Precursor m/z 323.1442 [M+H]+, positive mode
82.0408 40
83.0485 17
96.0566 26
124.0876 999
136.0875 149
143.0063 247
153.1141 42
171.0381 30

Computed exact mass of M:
322.1361
So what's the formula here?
C16H20ClFN4
Annotate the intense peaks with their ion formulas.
143.0063 C7H5ClF+, 136.0875 C7H10N3+, 124.0876 C6H10N3+
Tentative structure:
CCC(NCc1nnc2n1CCCC2)c1cccc(Cl)c1F
Name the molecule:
[1-(3-chloro-2-fluorophenyl)propyl]({5H,6H,7H,8H-[1,2,4]triazolo[4,3-a]pyridin-3-yl}methyl)amine
Instrument:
Bruker timsTOF Pro 2
Collision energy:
40 eV
Collision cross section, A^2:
167.1
